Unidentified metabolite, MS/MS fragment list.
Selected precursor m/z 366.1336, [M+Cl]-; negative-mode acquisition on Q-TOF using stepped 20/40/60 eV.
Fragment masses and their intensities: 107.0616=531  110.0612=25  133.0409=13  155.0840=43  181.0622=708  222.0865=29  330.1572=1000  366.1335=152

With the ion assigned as [M+Cl]-, the free molecule has mass 366.1336 - 34.9694 = 331.1642.
Elemental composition C16H21N5O3 (-0.7 ppm, RDBE 9), picked from 35 formulas within 10 ppm.
Explained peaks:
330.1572 C16H20N5O3-, loss of hydrogen chloride (ClH)
181.0622 C8H9N2O3-, loss of C8H12ClN3
155.0840 C7H11N2O2-, loss of C9H10ClN3O
107.0616 C6H7N2-, loss of C10H14ClN3O3
Structural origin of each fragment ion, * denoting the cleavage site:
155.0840 *NC(=O)NC(*)C1CCOCC1
107.0616 *Nc1cnccc1C
Identified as c1(NC(=O)NC(c2nc(C)no2)C2CCOCC2)cnccc1C (molecular formula C16H21N5O3).
